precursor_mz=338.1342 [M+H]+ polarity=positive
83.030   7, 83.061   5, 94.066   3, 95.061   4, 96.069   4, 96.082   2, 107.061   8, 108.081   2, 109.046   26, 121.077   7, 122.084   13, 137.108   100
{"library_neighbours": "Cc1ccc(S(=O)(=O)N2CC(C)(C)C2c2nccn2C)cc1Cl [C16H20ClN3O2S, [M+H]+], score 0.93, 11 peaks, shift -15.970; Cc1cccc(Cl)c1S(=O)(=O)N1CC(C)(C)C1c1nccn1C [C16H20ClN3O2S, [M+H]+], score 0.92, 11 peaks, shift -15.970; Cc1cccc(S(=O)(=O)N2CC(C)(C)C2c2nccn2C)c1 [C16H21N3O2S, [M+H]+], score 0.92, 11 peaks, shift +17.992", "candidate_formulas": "C16H20FN3O2S (+2.7 ppm), C9H23ClF2N5O2P (+6.9 ppm), C18H21ClFNO2 (+7.2 ppm); 59 CHNOPSFCl formulas within 10 ppm", "formula": "C16H20FN3O2S", "precursor_ion": "C16H21FN3O2S+", "diagnostic_ions": "109.046 = fluorobenzyl", "smiles": "Cc1cccc(F)c1S(=O)(=O)N1CC(C)(C)C1c1nccn1C", "instrument": "Bruker timsTOF Pro 2", "collision_energy": "60 eV", "ccs": "172.7"}
